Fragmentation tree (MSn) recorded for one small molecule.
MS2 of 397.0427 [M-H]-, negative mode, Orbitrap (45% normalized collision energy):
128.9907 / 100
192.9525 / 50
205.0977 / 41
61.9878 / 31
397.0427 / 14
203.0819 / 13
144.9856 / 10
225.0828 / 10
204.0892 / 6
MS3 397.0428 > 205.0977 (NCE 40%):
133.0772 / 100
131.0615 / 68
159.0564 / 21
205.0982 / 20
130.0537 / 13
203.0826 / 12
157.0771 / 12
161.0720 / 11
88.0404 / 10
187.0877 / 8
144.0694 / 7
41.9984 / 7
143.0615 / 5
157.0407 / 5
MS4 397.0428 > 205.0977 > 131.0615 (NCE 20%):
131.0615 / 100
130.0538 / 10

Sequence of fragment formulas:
C17H15ClFN2O4S- -(C6H2ClFO2S)-> C11H13N2O2- -(C3H6O2)-> C8H7N2-
Anyone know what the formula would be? C17H16ClFN2O4S
Any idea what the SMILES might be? COCC(=O)N1CCc2c(NS(=O)(=O)c3cc(F)ccc3Cl)cccc21
